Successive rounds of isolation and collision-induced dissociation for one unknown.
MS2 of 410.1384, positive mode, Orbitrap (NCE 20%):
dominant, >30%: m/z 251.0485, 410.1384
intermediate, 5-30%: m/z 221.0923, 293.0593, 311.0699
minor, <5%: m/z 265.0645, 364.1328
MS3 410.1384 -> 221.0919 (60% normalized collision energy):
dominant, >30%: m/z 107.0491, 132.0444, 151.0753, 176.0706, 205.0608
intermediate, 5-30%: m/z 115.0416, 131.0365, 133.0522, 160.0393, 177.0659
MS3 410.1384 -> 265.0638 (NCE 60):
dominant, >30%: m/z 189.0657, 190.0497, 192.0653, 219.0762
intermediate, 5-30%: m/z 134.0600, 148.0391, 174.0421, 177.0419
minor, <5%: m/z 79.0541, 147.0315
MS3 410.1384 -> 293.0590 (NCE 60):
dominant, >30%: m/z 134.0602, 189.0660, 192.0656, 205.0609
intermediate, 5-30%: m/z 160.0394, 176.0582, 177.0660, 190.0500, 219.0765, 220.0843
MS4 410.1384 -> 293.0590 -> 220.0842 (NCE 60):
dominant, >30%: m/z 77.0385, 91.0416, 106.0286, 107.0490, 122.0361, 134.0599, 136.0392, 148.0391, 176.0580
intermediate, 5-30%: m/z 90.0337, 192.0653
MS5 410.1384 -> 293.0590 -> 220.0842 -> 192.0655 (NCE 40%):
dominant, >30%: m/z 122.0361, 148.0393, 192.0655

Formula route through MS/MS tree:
C18H24N3O6S+ -(C7H11NO3S)-> C11H13N2O3+
C18H24N3O6S+ -(C6H11NO3)-> C12H13N2O3S+
C18H24N3O6S+ -(C5H11NO2)-> C13H13N2O4S+ -(C2HOS)-> C11H12N2O3+ -(CH2N)-> C10H10NO3+
ADDUCT: [M+H]+
FORMULA: C18H23N3O6S
SMILES: COc1cc2[nH]c(CSCC(=O)NC(C(=O)O)C(C)C)nc(=O)c2cc1OC
